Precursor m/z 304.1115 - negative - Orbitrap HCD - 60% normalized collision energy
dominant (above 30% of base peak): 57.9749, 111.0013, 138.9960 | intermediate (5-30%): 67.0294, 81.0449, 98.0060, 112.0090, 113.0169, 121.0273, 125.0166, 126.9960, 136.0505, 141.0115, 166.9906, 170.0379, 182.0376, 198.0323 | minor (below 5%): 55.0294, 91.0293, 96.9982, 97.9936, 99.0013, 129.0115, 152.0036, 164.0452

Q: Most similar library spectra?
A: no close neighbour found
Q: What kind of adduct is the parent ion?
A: [M-H]-
Q: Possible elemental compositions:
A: C9H22Cl2FN5O (+0.8 ppm), C7H18ClF2N7O2 (+3.0 ppm), C15H19N3O2S (-3.3 ppm); 20 CHNOPSFCl formulas within 5 ppm
Q: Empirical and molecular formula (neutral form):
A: C15H19N3O2S
Q: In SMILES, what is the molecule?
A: N(C)C(=O)Cn1c(CO)cnc1SCc1ccccc1C
